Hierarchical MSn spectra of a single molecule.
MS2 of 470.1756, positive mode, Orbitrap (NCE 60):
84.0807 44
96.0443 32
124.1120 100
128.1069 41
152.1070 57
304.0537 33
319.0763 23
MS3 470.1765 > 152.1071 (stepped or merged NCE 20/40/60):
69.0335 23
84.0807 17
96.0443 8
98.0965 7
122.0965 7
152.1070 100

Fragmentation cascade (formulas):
C24H26ClFN5O2+ -(C15H12ClFN4O)-> C9H14NO+
{"adduct": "[M+H]+", "formula": "C24H25ClFN5O2", "class": "Benzodiazines", "smiles": "C1CCCN(CC=CC(=O)Nc2cc3c(Nc4ccc(F)c(Cl)c4)ncnc3cc2OC)C1", "name": "Dacomitinib"}
